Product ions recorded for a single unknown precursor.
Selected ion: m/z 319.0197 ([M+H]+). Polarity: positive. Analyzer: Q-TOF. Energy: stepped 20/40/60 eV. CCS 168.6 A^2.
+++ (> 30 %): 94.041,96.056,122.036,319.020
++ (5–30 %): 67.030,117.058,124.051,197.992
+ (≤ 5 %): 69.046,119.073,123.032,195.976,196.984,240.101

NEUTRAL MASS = 318.0116
PRECURSOR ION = C13H12BrN4O+
FRAGMENTS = 122.036 C5H4N3O+, 96.056 C4H6N3+, 94.041 C4H4N3+
FORMULA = C13H11BrN4O
RDBE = 10
GROUPS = amide; benzene ring; aryl bromide
SMILES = Nc1nccnc1C(=O)N1CCc2cc(Br)ccc21
